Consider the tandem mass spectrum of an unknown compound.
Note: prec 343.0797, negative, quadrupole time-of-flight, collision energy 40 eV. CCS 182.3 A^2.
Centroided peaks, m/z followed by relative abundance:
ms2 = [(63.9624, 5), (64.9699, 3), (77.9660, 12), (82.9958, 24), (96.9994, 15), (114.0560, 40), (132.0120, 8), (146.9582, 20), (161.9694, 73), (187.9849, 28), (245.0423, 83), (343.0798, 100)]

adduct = [M-H]-
neutral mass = 344.0864
precursor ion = C14H19N2O4S2-
fragments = 245.0423 C9H13N2O2S2-, 161.9694 C4H4NO2S2-, 114.0560 C5H8NO2-
formula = C14H20N2O4S2
rdbe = 6
groups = amide, sulfonamide, piperidine, thiophene
smiles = O=C(C1CCCO1)N1CCC(NS(=O)(=O)c2cccs2)CC1
name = N-[1-(oxolane-2-carbonyl)piperidin-4-yl]thiophene-2-sulfonamide
